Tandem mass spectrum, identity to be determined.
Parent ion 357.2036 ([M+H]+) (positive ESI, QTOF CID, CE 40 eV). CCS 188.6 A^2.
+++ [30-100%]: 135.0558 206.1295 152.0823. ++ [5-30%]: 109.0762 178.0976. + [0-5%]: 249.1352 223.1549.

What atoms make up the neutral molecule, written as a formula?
C18H24N6O2
Canonical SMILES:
CCn1ccnc(N2CCC(NC(=O)Nc3ccnc(C)c3)CC2)c1=O
